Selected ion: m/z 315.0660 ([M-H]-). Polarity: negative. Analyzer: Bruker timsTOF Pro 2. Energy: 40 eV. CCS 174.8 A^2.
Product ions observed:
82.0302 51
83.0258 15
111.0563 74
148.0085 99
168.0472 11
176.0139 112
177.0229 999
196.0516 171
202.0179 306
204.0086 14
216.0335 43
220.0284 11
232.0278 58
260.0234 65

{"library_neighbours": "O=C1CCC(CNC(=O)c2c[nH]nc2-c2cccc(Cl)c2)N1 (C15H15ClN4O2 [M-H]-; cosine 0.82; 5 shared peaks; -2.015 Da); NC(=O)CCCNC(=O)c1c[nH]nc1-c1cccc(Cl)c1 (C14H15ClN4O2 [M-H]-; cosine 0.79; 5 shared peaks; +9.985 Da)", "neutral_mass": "316.0727", "formula": "C15H13ClN4O2", "precursor_ion": "C15H12ClN4O2-", "smiles": "O=C(CNC(=O)c1c[nH]nc1-c1cccc(Cl)c1)NCC#C", "name": "2-{[3-(3-chlorophenyl)-1H-pyrazol-4-yl]formamido}-N-(prop-2-yn-1-yl)acetamide"}
